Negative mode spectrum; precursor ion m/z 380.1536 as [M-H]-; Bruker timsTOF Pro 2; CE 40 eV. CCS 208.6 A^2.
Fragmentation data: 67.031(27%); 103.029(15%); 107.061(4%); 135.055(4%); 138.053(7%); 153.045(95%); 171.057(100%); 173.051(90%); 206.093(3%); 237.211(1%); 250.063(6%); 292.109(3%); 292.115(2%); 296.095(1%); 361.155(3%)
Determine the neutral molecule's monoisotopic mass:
381.1601
Elemental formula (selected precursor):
C20H19FN5O2-
Label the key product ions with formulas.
173.051 C10H6FN2-, 171.057 C10H7N2O-, 153.045 C10H5N2-
The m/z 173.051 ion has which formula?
C10H6FN2-
Proposed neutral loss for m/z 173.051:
C10H13N3O2
What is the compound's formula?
C20H20FN5O2
RDB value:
13
Functional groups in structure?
amide, alcohol, benzene ring, imidazole, pyrimidine, aryl fluoride
What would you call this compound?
rac-2-fluoro-N-[(1R,2R)-2-hydroxy-4-[(1H-imidazol-1-yl)methyl]cyclopentyl]-4-(pyrimidin-5-yl)benzamide
Compound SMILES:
O=C(NC1CC(Cn2ccnc2)CC1O)c1ccc(-c2cncnc2)cc1F
